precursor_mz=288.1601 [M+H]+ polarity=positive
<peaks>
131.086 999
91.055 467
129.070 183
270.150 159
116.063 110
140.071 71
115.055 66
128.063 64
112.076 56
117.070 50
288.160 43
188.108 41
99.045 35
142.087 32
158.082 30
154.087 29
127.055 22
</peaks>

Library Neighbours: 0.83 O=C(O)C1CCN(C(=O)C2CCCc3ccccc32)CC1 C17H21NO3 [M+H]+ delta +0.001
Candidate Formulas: C10H21N7OS (0.0 ppm), C17H21NO3 (+2.4 ppm), C11H22N5O2P (+6.0 ppm), C14H25NO3S (-9.4 ppm); 16 CHNOPSFCl formulas within 10 ppm
Formula: C17H21NO3
Diagnostic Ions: 91.055 = benzyl/tropylium
Rdbe: 8
Groups: carboxylic acid, amide, benzene ring
Name: 1-{[(2,3-dihydro-1H-inden-1-yl)methyl](methyl)carbamoyl}cyclobutane-1-carboxylic acid
Smiles: CN(CC1CCc2ccccc21)C(=O)C1(C(=O)O)CCC1
Instrument: Bruker timsTOF Pro 2
Collision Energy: stepped 20/40/60 eV
Ccs: 162.9
